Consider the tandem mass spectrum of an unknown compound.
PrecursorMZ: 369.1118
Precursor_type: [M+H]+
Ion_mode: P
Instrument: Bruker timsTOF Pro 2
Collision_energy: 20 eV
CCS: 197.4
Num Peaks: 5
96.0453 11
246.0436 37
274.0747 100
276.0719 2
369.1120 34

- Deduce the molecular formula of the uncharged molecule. C19H17ClN4O2
- Structure, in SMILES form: CCN(C(=O)C1CC(=O)N(c2ccc(C#N)c(Cl)c2)C1)c1ccncc1
